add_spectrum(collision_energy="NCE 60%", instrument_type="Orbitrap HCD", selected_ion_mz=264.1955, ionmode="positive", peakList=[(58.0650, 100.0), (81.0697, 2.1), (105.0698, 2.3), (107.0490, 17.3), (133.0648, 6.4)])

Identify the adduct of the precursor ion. [M+H]+. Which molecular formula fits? C16H25NO2. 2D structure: CN(C)CC(c1ccc(O)cc1)C1(O)CCCCC1. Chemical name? Desvenlafaxine.
